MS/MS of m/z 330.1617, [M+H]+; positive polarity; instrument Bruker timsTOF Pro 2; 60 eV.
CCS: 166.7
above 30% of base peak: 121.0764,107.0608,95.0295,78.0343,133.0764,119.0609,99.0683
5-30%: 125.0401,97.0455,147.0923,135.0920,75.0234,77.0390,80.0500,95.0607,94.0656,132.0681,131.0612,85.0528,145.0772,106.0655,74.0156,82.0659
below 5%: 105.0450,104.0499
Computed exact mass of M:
329.1540
Determine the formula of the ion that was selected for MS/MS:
C18H21FN3O2+
Which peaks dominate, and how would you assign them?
121.0764 C7H9N2+, 107.0608 C6H7N2+, 95.0295 C6H4F+
The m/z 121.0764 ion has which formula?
C7H9N2+
For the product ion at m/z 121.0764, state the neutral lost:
C11H12FNO2
Can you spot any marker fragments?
77.0390 = phenyl
What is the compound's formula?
C18H20FN3O2
Determine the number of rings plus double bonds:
10
Substructure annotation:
amide; aniline nitrogen; benzene ring; pyridine; aryl fluoride
Deduced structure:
O=C(COc1cccc(F)c1)N1CCCN(c2ccccn2)CC1
